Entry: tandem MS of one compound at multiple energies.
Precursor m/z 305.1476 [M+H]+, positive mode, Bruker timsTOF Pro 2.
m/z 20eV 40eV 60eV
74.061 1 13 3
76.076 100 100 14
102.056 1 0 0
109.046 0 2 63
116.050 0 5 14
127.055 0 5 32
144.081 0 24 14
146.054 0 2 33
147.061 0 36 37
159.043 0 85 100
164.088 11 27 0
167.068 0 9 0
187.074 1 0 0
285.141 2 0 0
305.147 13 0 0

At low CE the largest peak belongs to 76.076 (C3H10NO+); by high CE, 159.043 (C8H6F3+) is largest.
Q: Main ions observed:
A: 159.043 C8H6F3+; 147.061 C10H8F+; 76.076 C3H10NO+; 74.061 C3H8NO+
Q: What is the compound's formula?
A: C14H19F3N2O2
Q: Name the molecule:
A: 3-(2-hydroxyethyl)-3-methyl-1-{1-[2-(trifluoromethyl)phenyl]propan-2-yl}urea
Q: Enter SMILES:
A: CC(Cc1ccccc1C(F)(F)F)NC(=O)N(C)CCO
